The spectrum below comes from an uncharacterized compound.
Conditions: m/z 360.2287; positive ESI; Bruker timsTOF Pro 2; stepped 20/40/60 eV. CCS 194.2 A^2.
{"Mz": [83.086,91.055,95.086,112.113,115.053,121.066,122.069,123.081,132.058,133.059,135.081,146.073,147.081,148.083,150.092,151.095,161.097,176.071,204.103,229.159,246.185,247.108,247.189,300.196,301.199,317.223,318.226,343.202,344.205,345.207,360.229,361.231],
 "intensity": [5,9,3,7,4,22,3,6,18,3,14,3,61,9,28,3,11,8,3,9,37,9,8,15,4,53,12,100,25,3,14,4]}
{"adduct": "[M+H]+", "formula": "C20H29N3O3", "groups": "amide, methoxy, urea, benzene ring", "smiles": "COc1ccc2c(c1)CN(C(=O)CCNC(N)=O)C(C1CCCCC1)C2"}
